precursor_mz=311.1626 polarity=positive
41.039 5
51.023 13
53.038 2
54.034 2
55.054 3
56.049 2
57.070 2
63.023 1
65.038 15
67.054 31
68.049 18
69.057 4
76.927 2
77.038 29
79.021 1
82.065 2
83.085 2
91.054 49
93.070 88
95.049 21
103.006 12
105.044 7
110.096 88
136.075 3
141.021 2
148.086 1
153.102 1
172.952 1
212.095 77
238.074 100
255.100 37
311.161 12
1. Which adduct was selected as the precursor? [M+H]+
2. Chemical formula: C15H23ClN4O
3. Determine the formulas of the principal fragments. 255.100 C11H16ClN4O+; 238.074 C11H13ClN3O+; 212.095 C10H15ClN3+; 110.096 C7H12N+; 93.070 C7H9+; 91.054 C7H7+; 77.038 C6H5+; 67.054 C5H7+
4. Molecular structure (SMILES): C1C2CCC(CC1n1cc(Cl)cn1)N2C(=O)NC(C)(C)C
5. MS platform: Orbitrap ID-X, MSn scans merged into one pseudo-MS2
6. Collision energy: merged NCE 20/30/40/60
